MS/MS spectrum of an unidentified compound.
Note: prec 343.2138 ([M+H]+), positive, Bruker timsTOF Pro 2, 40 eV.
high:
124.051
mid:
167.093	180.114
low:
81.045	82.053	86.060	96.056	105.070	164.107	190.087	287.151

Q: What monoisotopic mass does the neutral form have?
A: 342.2056
Q: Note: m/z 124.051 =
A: C5H6N3O+
Q: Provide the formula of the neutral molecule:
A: C19H26N4O2
Q: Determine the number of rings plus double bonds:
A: 9
Q: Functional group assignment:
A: urea, benzene ring, morpholine, pyrazole
Q: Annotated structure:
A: CCC(C)n1ncc(NC(=O)N2CCOCC2c2ccccc2)c1C
